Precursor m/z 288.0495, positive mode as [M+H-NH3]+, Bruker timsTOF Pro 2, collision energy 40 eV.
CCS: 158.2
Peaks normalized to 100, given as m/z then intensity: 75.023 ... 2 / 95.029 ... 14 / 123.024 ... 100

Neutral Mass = 304.0682
Precursor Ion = C15H11FNO2S+
Fragments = 123.024 C7H4FO+, 95.029 C6H4F+
Formula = C15H13FN2O2S
Rdbe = 10
Groups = amide; benzene ring; thiophene; aryl fluoride
Smiles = NC(=O)c1c(NC(=O)c2ccccc2F)sc2c1CCC2
